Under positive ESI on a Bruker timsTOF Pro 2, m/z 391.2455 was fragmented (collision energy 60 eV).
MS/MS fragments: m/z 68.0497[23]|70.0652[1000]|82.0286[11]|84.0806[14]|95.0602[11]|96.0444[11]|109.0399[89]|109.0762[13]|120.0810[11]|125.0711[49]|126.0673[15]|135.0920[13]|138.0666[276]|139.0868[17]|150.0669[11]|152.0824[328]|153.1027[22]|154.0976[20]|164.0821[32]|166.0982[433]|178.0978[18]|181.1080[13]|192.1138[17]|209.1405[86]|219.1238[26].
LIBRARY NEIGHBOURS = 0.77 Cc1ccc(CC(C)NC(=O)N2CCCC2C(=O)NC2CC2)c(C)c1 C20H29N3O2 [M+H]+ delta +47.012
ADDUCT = [M+H]+
FORMULA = C19H30N6O3
FRAGMENTS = 209.1405 C10H17N4O+, 166.0982 C8H12N3O+, 164.0821 C8H10N3O+, 152.0824 C7H10N3O+, 138.0666 C6H8N3O+, 125.0711 C6H9N2O+, 109.0399 C5H5N2O+, 70.0652 C4H8N+
NAME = (2S)-2-[4-(4-methoxypyrimidin-2-yl)-1,4-diazepane-1-carbonyl]-N-(propan-2-yl)pyrrolidine-1-carboxamide
SMILES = COc1ccnc(N2CCCN(C(=O)C3CCCN3C(=O)NC(C)C)CC2)n1
